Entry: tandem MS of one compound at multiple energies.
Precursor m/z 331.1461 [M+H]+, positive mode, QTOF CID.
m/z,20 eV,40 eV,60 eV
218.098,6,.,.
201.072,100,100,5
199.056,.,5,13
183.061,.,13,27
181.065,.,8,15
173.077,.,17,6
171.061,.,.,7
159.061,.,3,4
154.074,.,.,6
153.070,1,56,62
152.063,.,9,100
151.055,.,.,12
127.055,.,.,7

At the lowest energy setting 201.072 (C13H10FO+) is the base peak; at the highest, 152.063 (C12H8+) is.
Which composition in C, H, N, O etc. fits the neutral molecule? C18H19FN2O3
Assigned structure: CC(=O)NC(C)C(=O)NCc1ccccc1Oc1ccccc1F
